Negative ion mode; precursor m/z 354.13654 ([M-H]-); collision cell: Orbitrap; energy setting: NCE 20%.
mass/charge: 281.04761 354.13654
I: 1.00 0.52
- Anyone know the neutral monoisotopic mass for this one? 355.1451
- Precursor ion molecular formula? C20H21ClN3O-
- Which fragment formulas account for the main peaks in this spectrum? 281.04761 C16H10ClN2O-
- What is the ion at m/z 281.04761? C16H10ClN2O-
- What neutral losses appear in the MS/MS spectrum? C4H11N (diethylamine) to 281.04761
- Best-fit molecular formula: C20H22ClN3O
- Double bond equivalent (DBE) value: 11
- Class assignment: Aminoquinolines and derivatives
- Anyone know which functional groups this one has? phenol; tertiary amine; aniline nitrogen; benzene ring; pyridine; aryl chloride
- SMILES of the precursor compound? C(C)N(CC)Cc1cc(Nc2ccnc3cc(Cl)ccc23)ccc1O
- Substance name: amodiaquine
